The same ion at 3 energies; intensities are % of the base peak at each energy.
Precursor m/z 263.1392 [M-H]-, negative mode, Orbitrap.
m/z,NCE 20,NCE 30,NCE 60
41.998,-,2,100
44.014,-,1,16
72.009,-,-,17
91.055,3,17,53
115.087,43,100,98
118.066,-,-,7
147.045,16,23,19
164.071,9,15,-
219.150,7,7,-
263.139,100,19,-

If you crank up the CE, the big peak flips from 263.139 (C14H19N2O3-) to 41.998 (CNO-).
fragments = 164.071 C9H10NO2-, 147.045 C9H7O2-, 115.087 C5H11N2O-, 91.055 C7H7-, 72.009 C2H2NO2-, 44.014 CH2NO-, 41.998 CNO-
formula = C14H20N2O3
class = Organic acids and derivatives > Carboxylic acids and derivatives > Amino acids, peptides, and analogues
smiles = CC(C)C(N)C(=O)NC(Cc1ccccc1)C(=O)O
name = H-val-phe-oh
